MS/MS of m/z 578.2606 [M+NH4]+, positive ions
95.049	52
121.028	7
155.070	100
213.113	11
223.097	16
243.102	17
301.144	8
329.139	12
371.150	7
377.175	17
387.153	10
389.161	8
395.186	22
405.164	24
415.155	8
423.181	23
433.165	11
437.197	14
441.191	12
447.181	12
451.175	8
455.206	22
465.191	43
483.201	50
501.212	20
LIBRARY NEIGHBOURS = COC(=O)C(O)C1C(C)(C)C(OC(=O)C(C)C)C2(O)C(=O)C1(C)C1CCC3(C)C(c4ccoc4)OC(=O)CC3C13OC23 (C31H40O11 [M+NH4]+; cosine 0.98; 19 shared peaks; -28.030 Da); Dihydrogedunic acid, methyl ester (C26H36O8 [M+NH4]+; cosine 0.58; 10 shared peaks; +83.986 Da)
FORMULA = C29H36O11
FRAGMENTS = 483.201 C27H31O8+; 155.070 C8H11O3+; 95.049 C6H7O+
RDBE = 12
SMILES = COC(=O)C(O)C1C(C)(C)C(OC(C)=O)C2(O)C(=O)C1(C)C1CCC3(C)C(c4ccoc4)OC(=O)CC3C13OC23
INSTRUMENT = Orbitrap ID-X
COLLISION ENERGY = NCE 20%
